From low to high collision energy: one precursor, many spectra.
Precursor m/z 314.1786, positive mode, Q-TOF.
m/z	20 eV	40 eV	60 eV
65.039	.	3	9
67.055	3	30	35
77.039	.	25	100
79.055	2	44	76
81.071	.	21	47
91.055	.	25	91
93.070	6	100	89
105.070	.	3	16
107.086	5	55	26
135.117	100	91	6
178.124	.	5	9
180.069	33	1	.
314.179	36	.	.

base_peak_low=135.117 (C10H15+); base_peak_high=77.039 (C6H5+)
Q: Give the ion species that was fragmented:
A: [M+H]+
Q: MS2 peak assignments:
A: 180.069 C6H14NO3S+, 135.117 C10H15+, 107.086 C8H11+, 105.070 C8H9+, 93.070 C7H9+, 91.055 C7H7+, 81.071 C6H9+, 79.055 C6H7+
Q: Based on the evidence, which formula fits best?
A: C16H27NO3S
Q: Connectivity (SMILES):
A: CC(C)CS(=O)(=O)CC(=O)NC1CC2CC1C1CCCC21
Q: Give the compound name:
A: 2-(2-methylpropanesulfonyl)-N-{tricyclo[5.2.1.0,2,6]decan-8-yl}acetamide
